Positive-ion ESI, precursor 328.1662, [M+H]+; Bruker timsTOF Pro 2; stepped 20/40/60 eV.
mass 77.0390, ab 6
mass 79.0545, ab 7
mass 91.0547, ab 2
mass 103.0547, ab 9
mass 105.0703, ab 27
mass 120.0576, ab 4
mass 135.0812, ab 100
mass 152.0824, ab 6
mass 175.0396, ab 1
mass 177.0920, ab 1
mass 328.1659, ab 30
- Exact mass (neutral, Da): 327.1583
- Formula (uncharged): C18H21N3O3
- Total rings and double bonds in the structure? 10
- Structural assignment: CCCc1nc(-c2noc(CC(C)c3ccccc3OC)n2)co1
- What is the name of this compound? 5-[2-(2-methoxyphenyl)propyl]-3-(2-propyl-1,3-oxazol-4-yl)-1,2,4-oxadiazole
